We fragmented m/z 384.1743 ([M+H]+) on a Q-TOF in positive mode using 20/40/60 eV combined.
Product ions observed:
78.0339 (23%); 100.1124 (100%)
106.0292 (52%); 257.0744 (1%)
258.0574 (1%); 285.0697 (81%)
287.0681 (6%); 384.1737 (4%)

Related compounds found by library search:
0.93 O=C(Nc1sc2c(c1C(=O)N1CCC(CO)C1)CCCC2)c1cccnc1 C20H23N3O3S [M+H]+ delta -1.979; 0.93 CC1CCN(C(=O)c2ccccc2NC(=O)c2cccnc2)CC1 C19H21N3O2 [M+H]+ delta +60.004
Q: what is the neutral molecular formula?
C21H25N3O2S
Give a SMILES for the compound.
CCC1CCN(C(=O)c2c(NC(=O)c3cccnc3)sc3c2CCCC3)C1
